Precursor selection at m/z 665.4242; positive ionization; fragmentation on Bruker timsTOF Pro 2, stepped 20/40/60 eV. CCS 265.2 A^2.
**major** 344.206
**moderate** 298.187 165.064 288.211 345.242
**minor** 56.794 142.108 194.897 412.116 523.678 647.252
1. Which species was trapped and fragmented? [2M+Na]+
2. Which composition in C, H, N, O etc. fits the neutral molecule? C16H27N5O2
3. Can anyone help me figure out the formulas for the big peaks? 344.206 C16H27N5NaO2+
4. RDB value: 6
5. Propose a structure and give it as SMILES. CCCCC(NC(=O)c1cn(CC(=O)N(C)C)nn1)C1CCC1
